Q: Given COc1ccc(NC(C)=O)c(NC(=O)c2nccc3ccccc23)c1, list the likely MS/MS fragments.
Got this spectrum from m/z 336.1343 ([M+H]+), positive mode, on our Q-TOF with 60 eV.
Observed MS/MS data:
> 30 %: 261.0897, 233.0948, 128.0500
5–30 %: 276.1132, 260.0822, 232.0871, 207.0862, 206.0843, 155.0606, 154.0526, 142.0653, 101.0389, 79.0420
≤ 5 %: 148.0637, 95.0498, 77.0391
